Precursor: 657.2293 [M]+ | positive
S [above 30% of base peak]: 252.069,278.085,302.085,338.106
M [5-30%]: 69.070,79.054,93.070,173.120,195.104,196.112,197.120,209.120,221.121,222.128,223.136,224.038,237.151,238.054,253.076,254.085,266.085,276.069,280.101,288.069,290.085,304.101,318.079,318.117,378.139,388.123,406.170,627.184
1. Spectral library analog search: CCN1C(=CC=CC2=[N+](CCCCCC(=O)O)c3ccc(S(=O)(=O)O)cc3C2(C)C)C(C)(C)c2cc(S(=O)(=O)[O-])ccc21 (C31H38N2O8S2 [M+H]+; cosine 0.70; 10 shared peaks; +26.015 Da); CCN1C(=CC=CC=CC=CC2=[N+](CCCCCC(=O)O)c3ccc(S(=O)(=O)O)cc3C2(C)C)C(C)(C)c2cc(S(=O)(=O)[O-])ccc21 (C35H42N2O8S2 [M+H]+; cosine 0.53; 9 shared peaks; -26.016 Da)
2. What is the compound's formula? C33H41N2O8S2+
3. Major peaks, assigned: 338.106 C16H20NO5S+, 318.079 C16H16NO4S+, 304.101 C16H18NO3S+, 302.085 C16H16NO3S+, 278.085 C14H16NO3S+, 252.069 C12H14NO3S+, 238.054 C11H12NO3S+, 69.070 C5H9+
4. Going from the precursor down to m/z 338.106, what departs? C17H21NO3S
5. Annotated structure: CCN1C(=CC=CC=CC2=[N+](CCCCCC(=O)O)c3ccc(S(=O)(=O)O)cc3C2(C)C)C(C)(C)c2cc(S(=O)(=O)O)ccc21
6. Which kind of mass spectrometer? Orbitrap ID-X
7. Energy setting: NCE 45
